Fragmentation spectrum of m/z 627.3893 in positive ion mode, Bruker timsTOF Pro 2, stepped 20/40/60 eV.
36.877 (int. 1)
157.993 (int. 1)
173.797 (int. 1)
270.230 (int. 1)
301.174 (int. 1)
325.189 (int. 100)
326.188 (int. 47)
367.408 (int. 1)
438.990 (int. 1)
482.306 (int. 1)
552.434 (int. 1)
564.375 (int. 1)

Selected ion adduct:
[2M+Na]+
Give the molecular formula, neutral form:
C18H26N2O2
Give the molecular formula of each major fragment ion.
325.189 C18H26N2NaO2+
